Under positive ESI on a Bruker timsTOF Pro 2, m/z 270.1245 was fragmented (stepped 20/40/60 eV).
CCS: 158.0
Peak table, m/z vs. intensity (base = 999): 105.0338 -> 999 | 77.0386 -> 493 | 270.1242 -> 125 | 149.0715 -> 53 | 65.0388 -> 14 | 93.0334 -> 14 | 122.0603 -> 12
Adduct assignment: [M+H]+. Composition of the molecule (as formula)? C15H15N3O2. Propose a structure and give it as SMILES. Cc1noc(C23CC(CN2C(=O)c2ccccc2)C3)n1.
